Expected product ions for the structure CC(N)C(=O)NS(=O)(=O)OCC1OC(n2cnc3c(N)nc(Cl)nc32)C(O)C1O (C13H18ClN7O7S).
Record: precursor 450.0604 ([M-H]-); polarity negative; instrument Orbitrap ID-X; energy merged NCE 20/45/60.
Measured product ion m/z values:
**S [30-100%]** 167.012, 77.965
**M [5-30%]** 450.060, 168.007, 96.959, 95.975, 87.056
